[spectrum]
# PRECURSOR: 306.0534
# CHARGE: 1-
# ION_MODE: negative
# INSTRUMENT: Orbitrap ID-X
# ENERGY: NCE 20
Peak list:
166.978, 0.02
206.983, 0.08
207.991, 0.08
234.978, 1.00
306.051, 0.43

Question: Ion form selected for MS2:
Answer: [M-H]-
Question: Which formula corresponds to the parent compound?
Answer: C11H12F3N3O2S
Question: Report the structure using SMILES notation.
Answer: O=C(CSc1nc(=O)cc(C(F)(F)F)[nH]1)N1CCCC1
